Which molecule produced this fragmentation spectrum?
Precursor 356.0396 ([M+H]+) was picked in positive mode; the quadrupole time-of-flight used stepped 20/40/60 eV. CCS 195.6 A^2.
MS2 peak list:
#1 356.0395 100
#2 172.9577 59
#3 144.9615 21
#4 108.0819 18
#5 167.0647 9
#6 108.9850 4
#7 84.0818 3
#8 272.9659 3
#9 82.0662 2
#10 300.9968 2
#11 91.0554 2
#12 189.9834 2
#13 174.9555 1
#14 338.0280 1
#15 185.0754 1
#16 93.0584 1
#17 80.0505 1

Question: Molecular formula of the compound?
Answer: C15H15Cl2N3OS
Question: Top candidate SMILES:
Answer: O=C(Nc1ncc(C2CCNCC2)s1)c1cc(Cl)ccc1Cl
